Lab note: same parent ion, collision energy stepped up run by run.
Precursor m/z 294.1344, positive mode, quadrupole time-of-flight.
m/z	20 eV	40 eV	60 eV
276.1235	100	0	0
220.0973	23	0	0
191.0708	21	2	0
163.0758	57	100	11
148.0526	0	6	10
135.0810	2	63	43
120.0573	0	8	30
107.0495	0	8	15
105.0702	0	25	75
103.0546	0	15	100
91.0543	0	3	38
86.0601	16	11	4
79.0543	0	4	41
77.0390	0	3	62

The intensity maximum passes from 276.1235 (C15H18NO4+) at low energy to 103.0546 (C8H7+) at high energy.
{"adduct": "[M+H]+", "fragments": "276.1235 C15H18NO4+; 220.0973 C12H14NO3+; 191.0708 C11H11O3+; 163.0758 C10H11O2+; 148.0526 C9H8O2+; 135.0810 C9H11O+; 120.0573 C8H8O+; 107.0495 C7H7O+", "formula": "C15H19NO5", "smiles": "COc1ccc2c(c1)CC(C(=O)NCC(C)C(=O)O)CO2", "name": "3-[(6-methoxy-3,4-dihydro-2H-1-benzopyran-3-yl)formamido]-2-methylpropanoic acid"}
